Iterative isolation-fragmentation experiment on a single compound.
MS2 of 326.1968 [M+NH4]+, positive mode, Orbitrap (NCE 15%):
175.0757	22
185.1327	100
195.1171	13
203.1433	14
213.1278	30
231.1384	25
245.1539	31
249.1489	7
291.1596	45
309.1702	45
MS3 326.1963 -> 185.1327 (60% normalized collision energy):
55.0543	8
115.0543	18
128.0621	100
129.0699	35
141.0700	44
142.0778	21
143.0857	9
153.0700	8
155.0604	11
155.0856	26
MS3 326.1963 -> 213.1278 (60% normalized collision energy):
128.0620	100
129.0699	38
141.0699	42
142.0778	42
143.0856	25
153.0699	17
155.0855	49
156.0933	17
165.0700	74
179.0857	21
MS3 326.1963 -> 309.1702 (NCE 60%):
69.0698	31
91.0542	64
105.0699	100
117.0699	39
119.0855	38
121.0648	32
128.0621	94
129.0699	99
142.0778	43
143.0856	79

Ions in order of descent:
C17H28NO5+ -(C3H11NO5)-> C14H17+
C17H28NO5+ -(C2H11NO4)-> C15H17O+
C17H28NO5+ -(H3N)-> C17H25O5+
FORMULA: C17H24O5
CLASS: Terpene lactones
NAME: Inulicin
SMILES: C1(C(C)CCCOC(C)=O)=C(C)CC2OC(=O)C(=C)C2C1O
MAIN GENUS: Pentanema
